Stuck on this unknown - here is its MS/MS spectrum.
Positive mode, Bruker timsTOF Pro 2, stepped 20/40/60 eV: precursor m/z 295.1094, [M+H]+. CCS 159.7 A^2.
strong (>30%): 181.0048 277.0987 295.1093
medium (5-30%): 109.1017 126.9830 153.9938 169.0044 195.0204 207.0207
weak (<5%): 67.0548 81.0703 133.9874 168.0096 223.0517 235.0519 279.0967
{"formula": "C12H17F3N2OS", "smiles": "CC1(C)CC(O)CCN(c2ncc(C(F)(F)F)s2)C1"}
